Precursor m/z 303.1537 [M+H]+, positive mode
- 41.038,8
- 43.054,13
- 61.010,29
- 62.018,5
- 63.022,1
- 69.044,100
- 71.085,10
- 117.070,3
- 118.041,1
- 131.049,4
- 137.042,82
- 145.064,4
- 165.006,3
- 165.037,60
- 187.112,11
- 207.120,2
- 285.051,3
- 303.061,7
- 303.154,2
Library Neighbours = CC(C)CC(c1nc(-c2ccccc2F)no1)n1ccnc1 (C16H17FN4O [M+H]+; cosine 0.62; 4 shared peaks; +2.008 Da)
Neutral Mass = 302.1453
Formula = C17H22N2OS
Fragments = 165.037 C9H9OS+, 137.042 C8H9S+, 69.044 C3H5N2+
Class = Benzenoids > Phenol ethers
Smiles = CCCCCOc1ccccc1C(=CSC)n1ccnc1
Name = Neticonazole
Instrument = Orbitrap ID-X
Collision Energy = NCE 30%
